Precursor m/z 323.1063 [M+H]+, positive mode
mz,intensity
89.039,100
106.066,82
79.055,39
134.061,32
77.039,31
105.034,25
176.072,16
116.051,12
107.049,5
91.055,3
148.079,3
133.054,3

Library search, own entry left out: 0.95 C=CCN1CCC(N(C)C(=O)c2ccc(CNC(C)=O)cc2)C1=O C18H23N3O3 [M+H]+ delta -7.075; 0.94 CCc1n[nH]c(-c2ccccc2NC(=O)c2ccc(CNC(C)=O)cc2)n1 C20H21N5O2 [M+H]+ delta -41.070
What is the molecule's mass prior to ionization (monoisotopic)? 322.0987
Which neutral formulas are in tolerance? C15H18N2O4S (+0.9 ppm), C18H15ClN4 (+1.6 ppm), C12H20Cl2N4O2 (+8.4 ppm), C9H18ClF3N4O3 (-9.1 ppm), C18H20ClFS (+9.9 ppm); 69 CHNOPSFCl formulas within 10 ppm
Q: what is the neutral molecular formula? C15H18N2O4S
Please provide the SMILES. CC(=O)NCc1ccc(C(=O)NC2(C(=O)O)CCSC2)cc1
Instrument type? Bruker timsTOF Pro 2
Collision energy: 60 eV
Collision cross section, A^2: 178.3
